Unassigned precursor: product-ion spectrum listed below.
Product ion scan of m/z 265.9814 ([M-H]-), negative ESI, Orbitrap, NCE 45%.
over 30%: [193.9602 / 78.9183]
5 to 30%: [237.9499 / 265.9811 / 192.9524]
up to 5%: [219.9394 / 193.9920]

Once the [M-H]- adduct is accounted for, M = 265.9814 + 1.0073 = 266.9887 Da.
Elemental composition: C11H10BrNO2, -3.0 ppm, RDBE 7.
With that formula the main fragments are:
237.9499 C9H5BrNO2-, loss of ethylene (C2H4)
219.9394 C9H3BrNO-, loss of ethanol (C2H6O)
193.9602 C8H5BrN-, loss of C3H4O2
192.9524 C8H4BrN-, loss of C3H5O2
78.9183 Br-, loss of C11H9NO2; bromide
Substructure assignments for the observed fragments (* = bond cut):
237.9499 *OC(=O)c1c[nH]c2cc(Br)ccc12
219.9394 *C(=O)c1c[nH]c2cc(Br)ccc12
193.9602 *c1c[nH]c2cc(Br)ccc12
192.9524 *c1c[nH]c2cc(Br)ccc12
To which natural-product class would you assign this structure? Alkaloids > Tryptophan alkaloids > Simple indole alkaloids
Taxa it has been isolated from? Iotrochota purpurea
Pretty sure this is ethyl 6-bromo-1H-indole-3-carboxylate, C11H10BrNO2, SMILES CCOC(=O)c1c[nH]c2cc(Br)ccc12.
